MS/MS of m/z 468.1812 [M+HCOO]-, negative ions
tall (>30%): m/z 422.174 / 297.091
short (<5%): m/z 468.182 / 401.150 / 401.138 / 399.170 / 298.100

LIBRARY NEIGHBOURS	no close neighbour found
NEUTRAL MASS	423.1828
CANDIDATE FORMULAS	C20H29N3O5S (+0.5 ppm), C14H29ClF3N5O4 (-7.1 ppm), C29H23F2N (+7.4 ppm), C19H28F3NO6 (-9.2 ppm); 127 CHNOPSFCl formulas within 10 ppm
FORMULA	C20H29N3O5S
FRAGMENTS	422.174 C20H28N3O5S-, 297.091 C13H17N2O4S-
NAME	methyl 3-{[4-(cyclohexylcarbamoyl)piperazin-1-yl]sulfonyl}-4-methylbenzoate
SMILES	C(=O)(OC)c1ccc(C)c(S(=O)(=O)N2CCN(C(=O)NC3CCCCC3)CC2)c1
INSTRUMENT	Bruker timsTOF Pro 2
COLLISION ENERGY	20 eV
CCS	209.0
